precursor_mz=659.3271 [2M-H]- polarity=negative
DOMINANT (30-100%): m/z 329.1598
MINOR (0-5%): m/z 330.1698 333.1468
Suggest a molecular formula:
C15H21F3N4O
Instrument:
Bruker timsTOF Pro 2
Which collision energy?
20 eV
CCS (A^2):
240.3
